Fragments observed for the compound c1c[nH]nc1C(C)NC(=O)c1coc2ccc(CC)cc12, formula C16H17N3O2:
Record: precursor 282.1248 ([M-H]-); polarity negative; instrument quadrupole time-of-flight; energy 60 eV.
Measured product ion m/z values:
strong (>30%): 93.0458 130.0422
medium (5-30%): 145.0654 146.0356
weak (<5%): 67.0286
